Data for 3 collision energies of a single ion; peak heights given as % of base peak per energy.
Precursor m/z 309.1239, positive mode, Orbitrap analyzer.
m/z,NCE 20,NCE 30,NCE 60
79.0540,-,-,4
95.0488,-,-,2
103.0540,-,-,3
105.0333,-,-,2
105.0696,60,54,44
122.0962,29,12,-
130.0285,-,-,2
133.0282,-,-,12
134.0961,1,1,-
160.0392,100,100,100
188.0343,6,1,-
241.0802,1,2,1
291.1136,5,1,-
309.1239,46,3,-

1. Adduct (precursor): [M+H]+
2. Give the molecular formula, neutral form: C18H16N2O3
3. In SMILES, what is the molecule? O=C(CN1C(=O)c2ccccc2C1=O)NCCc1ccccc1
